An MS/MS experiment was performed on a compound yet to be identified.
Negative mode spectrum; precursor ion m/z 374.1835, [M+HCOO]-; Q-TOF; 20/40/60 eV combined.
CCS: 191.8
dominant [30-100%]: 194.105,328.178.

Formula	C17H23N5O2
Name	1-[(2S)-1-hydroxy-3-phenylpropan-2-yl]-3-({5H,6H,7H,8H-[1,2,4]triazolo[4,3-a]pyridin-3-yl}methyl)urea
Smiles	O=C(NCc1nnc2n1CCCC2)NC(CO)Cc1ccccc1
